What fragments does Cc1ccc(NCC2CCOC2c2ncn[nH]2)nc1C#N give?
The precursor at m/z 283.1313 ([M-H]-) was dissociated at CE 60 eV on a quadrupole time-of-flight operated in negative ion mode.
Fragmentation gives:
strong (>30%): 105.0459 [C6H5N2-] 108.0571 [C5H6N3-] 132.0567 [C7H6N3-]
medium (5-30%): 96.0204 [C3H2N3O-] 107.0488
weak (<5%): 118.0406 [C6H4N3-] 120.0562 [C6H6N3-]
CCS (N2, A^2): 170.7
